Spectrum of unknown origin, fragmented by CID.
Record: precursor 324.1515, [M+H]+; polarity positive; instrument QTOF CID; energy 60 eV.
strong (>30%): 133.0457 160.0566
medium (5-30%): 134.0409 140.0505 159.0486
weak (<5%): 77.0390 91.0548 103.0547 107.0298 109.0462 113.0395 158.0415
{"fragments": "160.0566 C10H7FN+; 159.0486 C10H6FN+", "formula": "C19H18FN3O", "rdbe": "12", "groups": "amide; secondary amine; benzene ring; pyridine; aryl fluoride", "smiles": "c1cc(CCNCc2cc(F)cc3cccnc23)cc(C(N)=O)c1", "name": "3-(2-{[(6-fluoroquinolin-8-yl)methyl]amino}ethyl)benzamide"}
